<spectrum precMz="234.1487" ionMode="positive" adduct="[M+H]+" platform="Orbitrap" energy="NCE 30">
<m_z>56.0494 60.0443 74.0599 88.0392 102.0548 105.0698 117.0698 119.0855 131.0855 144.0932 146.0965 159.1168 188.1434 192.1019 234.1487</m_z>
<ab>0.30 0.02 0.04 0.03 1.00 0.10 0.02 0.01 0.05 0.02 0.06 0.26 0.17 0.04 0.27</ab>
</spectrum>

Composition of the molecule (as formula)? C14H19NO2. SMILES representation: Cc1ccccc1C1CC(C)N(CC(=O)O)C1.
